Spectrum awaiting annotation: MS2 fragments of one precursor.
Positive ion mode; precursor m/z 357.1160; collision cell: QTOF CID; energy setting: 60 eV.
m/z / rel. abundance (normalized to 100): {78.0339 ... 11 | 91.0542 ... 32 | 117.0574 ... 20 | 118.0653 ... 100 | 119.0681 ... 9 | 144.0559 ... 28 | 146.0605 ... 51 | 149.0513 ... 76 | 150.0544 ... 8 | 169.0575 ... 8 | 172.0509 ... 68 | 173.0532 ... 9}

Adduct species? [M+H]+. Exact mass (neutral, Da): 356.1085. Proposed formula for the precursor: C18H15F2N4O2+. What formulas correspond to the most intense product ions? 172.0509 C9H6N3O+; 149.0513 C8H6FN2+; 118.0653 C8H8N+. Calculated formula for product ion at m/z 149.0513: C8H6FN2+. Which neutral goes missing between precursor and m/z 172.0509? C9H9F2NO. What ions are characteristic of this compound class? 91.0542 = benzyl/tropylium. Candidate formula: C18H14F2N4O2. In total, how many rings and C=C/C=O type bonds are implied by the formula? 13. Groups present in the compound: amide, lactam, benzene ring, pyridine, imidazole. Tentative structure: O=C1Cc2cc(CNC(=O)c3c(C(F)F)nc4ccccn34)ccc2N1.
